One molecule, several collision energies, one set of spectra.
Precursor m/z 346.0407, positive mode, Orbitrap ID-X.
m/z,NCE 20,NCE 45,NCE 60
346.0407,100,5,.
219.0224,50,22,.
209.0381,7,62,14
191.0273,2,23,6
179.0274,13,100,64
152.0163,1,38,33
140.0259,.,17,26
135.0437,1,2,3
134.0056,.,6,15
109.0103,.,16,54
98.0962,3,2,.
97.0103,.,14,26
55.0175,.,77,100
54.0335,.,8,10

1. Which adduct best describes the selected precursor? [M+H]+
2. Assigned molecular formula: C16H12ClN3O2S
3. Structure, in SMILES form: O=C(Cn1cnc(-c2cccs2)cc1=O)Nc1ccccc1Cl
